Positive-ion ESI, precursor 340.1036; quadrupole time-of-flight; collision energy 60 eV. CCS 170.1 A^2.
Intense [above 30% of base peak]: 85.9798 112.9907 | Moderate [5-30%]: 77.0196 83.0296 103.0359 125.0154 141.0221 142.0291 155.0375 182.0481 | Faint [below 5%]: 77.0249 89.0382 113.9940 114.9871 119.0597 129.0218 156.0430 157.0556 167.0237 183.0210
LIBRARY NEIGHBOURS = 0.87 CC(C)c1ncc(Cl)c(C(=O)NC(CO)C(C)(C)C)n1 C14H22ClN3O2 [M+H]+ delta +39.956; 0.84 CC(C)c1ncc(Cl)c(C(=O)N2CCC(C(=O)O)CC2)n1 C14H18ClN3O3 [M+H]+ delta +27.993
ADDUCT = [M+H]+
CANDIDATE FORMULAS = C13H17ClF3N3O2 (+0.5 ppm), C17H14FN5S (+2.7 ppm), C16H16ClF2N3O (+3.9 ppm), C17H11F2N5O (+9.3 ppm); 70 CHNOPSFCl formulas within 10 ppm
FORMULA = C13H17ClF3N3O2
FRAGMENTS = 182.0481 C8H9ClN3+, 155.0375 C7H8ClN2+, 112.9907 C4H2ClN2+, 103.0359 C5H5F2+
SMILES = CCC(NC(=O)c1nc(C(C)C)ncc1Cl)C(O)C(F)(F)F
